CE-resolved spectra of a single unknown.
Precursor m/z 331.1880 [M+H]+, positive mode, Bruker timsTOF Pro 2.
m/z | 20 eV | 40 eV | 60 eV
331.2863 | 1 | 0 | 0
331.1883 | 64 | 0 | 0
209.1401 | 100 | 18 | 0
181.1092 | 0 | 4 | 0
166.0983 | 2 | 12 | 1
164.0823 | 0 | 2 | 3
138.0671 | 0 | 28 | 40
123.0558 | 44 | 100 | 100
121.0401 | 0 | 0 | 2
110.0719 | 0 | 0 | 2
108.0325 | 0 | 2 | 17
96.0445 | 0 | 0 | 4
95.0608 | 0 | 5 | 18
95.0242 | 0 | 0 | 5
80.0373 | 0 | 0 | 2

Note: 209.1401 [C10H17N4O+] is the top peak at low CE, replaced by 123.0558 [C6H7N2O+] once the energy is high.
Formula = C16H22N6O2
Smiles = n1cc(C(=O)N2CCN(c3nccc(OCC)n3)CC2)c(CC)[nH]1
Name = 4-ethoxy-2-[4-(5-ethyl-1H-pyrazole-4-carbonyl)piperazin-1-yl]pyrimidine
